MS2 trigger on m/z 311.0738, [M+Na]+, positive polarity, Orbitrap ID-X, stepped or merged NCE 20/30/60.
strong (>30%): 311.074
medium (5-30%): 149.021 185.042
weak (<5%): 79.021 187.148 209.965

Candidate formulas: C12H16O8 (+0.2 ppm), C7H21N4O2PS2 (+0.8 ppm), C10H16ClF3N2O2 (-2.3 ppm), C11H14F2N4OS (-3.7 ppm), C11H20ClF2O2P (-4.1 ppm); 22 CHNOPSFCl formulas within 5 ppm
Anyone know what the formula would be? C12H16O8
Which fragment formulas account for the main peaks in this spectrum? 185.042 C6H10NaO5+, 149.021 C6H6NaO3+
Which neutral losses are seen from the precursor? C6H10O5 (an anhydrohexose) to 149.021
Class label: Organic oxygen compounds > Organooxygen compounds > Carbohydrates and carbohydrate conjugates
Compound: Dianthoside
SMILES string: Cc1occc(=O)c1OC1OC(CO)C(O)C(O)C1O
